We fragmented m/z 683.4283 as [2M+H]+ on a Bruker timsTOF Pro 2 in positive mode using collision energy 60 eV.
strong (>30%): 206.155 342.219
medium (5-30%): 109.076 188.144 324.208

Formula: C20H27N3O2
Fragments: 342.219 C20H28N3O2+; 324.208 C20H26N3O+; 206.155 C13H20NO+; 188.144 C13H18N+; 109.076 C6H9N2+
Smiles: Cc1n[nH]c(C)c1CC(=O)N1CCCC(CO)(Cc2ccccc2)C1
